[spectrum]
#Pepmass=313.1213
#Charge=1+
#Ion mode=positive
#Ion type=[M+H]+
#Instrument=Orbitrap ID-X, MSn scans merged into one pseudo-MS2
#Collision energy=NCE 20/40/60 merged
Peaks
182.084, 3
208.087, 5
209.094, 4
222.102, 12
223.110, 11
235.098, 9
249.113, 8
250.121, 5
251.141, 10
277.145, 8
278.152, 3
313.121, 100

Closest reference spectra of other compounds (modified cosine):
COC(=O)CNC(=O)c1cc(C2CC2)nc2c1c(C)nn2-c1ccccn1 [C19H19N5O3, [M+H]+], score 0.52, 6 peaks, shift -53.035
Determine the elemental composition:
C17H17ClN4
Formula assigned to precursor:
C17H18ClN4+
Which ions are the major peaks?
278.152 C17H18N4+; 277.145 C17H17N4+; 250.121 C15H14N4+; 249.113 C15H13N4+; 235.098 C14H11N4+; 209.094 C13H11N3+; 208.087 C13H10N3+
What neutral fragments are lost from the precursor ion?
Cl (a chlorine radical) to 278.152, ClH (hydrogen chloride) to 277.145
Functional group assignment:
benzene ring, pyrrolidine, pyrazole, pyrimidine, aryl chloride
SMILES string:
Cc1cc(N2CCCC2)n2ncc(-c3ccccc3Cl)c2n1
